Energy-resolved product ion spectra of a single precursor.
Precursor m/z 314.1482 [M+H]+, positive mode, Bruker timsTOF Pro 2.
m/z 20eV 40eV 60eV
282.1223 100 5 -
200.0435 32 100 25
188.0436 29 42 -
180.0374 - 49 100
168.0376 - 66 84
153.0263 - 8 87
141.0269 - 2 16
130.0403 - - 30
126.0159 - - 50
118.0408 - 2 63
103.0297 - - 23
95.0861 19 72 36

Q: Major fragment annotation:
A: 282.1223 C14H15F3N3+, 200.0435 C8H5F3N3+, 188.0436 C7H5F3N3+, 153.0263 C7H3F2N2+, 130.0403 C7H4N3+, 95.0861 C7H11+
Q: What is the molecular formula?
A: C15H18F3N3O
Q: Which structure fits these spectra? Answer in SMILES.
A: COC1CCCCCC1Nc1nc(C(F)(F)F)ccc1C#N
